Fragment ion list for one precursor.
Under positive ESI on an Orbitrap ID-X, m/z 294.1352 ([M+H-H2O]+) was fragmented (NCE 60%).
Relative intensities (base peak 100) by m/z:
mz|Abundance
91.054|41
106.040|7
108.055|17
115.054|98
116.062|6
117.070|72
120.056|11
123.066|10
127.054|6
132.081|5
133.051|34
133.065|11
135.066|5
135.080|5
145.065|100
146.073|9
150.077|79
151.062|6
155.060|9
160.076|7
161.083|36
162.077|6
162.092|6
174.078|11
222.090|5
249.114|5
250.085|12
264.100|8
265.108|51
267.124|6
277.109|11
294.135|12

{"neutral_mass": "311.1382", "precursor_ion": "C16H16N5O+", "fragments": "150.077 C6H8N5+, 145.065 C10H9O+, 115.054 C9H7+", "diagnostic_ions": "91.054 = benzyl/tropylium", "formula": "C16H17N5O2", "rdbe": "11", "smiles": "Cn1cnc2c(NCC(O)c3ccc4c(c3)CCO4)ncnc21"}
